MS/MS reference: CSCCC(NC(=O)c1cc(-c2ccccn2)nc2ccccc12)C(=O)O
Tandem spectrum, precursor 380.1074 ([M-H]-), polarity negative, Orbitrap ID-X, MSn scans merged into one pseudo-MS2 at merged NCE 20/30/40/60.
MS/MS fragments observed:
46.995;8(CH3S-) 102.035;6 115.042;3
117.045;10 144.045;4 193.076;5
205.076;58(C14H9N2-) 221.071;100 223.086;11
234.102;16(C15H12N3-) 336.115;25(C19H18N3OS-) 380.105;6(C20H18N3O3S-)
